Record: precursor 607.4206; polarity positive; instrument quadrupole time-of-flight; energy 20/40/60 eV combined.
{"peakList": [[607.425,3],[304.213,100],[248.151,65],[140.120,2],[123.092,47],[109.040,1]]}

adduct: [2M+H]+
formula: C16H25N5O
smiles: Cc1n[nH]c(C)c1CCNC(=O)c1cc(C)n(C(C)(C)C)n1
